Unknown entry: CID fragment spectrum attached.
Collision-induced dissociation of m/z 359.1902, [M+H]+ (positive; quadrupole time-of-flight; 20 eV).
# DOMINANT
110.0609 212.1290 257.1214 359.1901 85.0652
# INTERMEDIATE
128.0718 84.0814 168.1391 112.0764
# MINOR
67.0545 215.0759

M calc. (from [M+H]+): 359.1902 - 1.0073 = 358.1829 Da
Accurate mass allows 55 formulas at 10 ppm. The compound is C16H24F2N4O3 (+3.6 ppm, 6 rings plus double bonds).
Identify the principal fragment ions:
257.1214 C11H15F2N4O+, loss of C5H10O2
212.1290 C11H18NO3+, loss of C5H7F2N3
128.0718 C6H10NO2+, loss of C10H15F2N3O
85.0652 C5H9O+, loss of C11H16F2N4O2
84.0814 C5H10N+, loss of C11H15F2N3O3; tetrahydropyridinium (piperidine type)
Fragment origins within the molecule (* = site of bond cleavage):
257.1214 *C1CCN(C(=O)Nc2cnn(CC(F)F)c2)CC1
212.1290 *C(=O)N1CCC(OCC2CCCO2)CC1
128.0718 *OC1CCN(C(*)=O)CC1
85.0652 *CC1CCCO1
Everything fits N-[1-(2,2-difluoroethyl)-1H-pyrazol-4-yl]-4-[(oxolan-2-yl)methoxy]piperidine-1-carboxamide, C16H24F2N4O3, SMILES n1cc(NC(=O)N2CCC(OCC3CCCO3)CC2)cn1CC(F)F.
